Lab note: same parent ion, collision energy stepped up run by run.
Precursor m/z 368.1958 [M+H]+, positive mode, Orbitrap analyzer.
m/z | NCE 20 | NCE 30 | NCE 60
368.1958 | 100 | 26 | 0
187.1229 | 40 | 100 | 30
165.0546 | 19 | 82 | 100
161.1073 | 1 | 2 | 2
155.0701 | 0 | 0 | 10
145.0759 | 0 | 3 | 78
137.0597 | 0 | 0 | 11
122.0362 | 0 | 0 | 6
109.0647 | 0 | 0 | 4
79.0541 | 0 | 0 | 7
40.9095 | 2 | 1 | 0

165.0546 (C9H9O3+) becomes the base peak at high energy, while 368.1958 (C21H26N3O3+) holds that role at low energy.
fragments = 187.1229 C12H15N2+; 165.0546 C9H9O3+; 145.0759 C9H9N2+; 137.0597 C8H9O2+
formula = C21H25N3O3
smiles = O=C(NC(C)c1nc2ccccc2n1CCC)c1ccc(OC)c(OC)c1
